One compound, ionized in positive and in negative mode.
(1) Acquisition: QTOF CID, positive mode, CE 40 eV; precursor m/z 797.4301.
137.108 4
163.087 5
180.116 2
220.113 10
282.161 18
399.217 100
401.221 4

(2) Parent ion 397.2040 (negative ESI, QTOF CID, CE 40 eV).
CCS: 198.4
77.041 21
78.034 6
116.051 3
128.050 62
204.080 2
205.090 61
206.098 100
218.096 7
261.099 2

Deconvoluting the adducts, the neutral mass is 398.2114 from 797.4301 as [2M+H]+, 398.2113 from 397.2040 as [M-H]-.
Formula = C25H26N4O
Fragments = from the [M-H]- precursor, 218.096 C16H12N-; 206.098 C15H12N-; 205.090 C15H11N-; 128.050 C9H6N-; 77.041 C6H5-
Smiles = CCN(Cc1ccncc1)C(=O)NCC(c1ccccc1)c1c[nH]c2ccccc12
